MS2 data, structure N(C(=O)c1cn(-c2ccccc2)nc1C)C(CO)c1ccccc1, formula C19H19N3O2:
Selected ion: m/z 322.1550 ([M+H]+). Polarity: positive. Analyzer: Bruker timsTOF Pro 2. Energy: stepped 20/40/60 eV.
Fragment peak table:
DOMINANT, over 30%	185.0722 322.1563
INTERMEDIATE, 5 to 30%	77.0398 103.0553 116.0504 144.0457 159.0926 202.0982
MINOR, up to 5%	91.0553 121.0656 305.1301
CCS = 184.4
